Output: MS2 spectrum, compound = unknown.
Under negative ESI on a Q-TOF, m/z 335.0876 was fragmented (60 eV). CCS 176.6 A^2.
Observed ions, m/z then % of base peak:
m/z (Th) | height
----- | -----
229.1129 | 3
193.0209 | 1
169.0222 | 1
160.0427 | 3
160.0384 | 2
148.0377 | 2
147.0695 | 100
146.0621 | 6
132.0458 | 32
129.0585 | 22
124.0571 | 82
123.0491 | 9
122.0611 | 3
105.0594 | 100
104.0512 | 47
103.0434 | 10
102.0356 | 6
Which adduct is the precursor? [M-H]-. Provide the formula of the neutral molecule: C16H17FN2O3S. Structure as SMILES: CC(=O)Nc1cc(S(=O)(=O)Nc2ccc(C)c(F)c2)ccc1C.
